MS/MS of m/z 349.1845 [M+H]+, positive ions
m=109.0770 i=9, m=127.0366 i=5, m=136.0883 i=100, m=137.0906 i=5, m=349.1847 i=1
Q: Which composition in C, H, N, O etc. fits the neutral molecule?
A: C18H22F2N4O
Q: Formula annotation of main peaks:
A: 127.0366 C7H5F2+
Q: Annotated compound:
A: N-[(2,4-difluorophenyl)methyl]-1-methyl-N-propyl-1H,4H,5H,6H,7H-pyrazolo[4,3-c]pyridine-4-carboxamide
Q: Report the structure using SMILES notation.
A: c1(F)cc(F)ccc1CN(CCC)C(=O)C1NCCc2c1cnn2C
Q: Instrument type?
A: Bruker timsTOF Pro 2
Q: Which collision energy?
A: 20/40/60 eV combined
Q: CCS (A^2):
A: 182.9
